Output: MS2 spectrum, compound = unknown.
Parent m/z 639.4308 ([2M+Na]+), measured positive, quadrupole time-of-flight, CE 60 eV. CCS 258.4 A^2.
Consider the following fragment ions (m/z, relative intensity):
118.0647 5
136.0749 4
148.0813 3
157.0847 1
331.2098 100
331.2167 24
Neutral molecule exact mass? 308.2212. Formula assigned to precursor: C32H56N8NaO4+. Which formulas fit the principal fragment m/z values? 331.2098 C16H28N4NaO2+, 136.0749 C8H10NO+. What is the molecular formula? C16H28N4O2. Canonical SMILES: CC(C)c1nnc(CNC(=O)C2CCCOC2C(C)C)n1C.
